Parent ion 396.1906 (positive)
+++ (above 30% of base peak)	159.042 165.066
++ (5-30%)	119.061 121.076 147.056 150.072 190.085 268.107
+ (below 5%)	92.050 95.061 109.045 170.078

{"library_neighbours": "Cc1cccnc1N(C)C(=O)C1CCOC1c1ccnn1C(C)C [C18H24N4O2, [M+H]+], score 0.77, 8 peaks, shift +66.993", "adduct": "[M+H]+", "formula": "C20H24F3N3O2", "fragments": "190.085 C9H11F3N+; 165.066 C8H9N2O2+; 159.042 C8H6F3+", "smiles": "C1(c2ccnn2C(C)C)OCCC1C(=O)N(C)Cc1ccccc1C(F)(F)F", "instrument": "Bruker timsTOF Pro 2", "collision_energy": "40 eV", "ccs": "185.1"}
